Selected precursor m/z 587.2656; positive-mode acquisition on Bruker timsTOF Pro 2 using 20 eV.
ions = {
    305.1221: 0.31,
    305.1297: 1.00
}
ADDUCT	[2M+Na]+
FORMULA	C17H18N2O2
RDBE	10
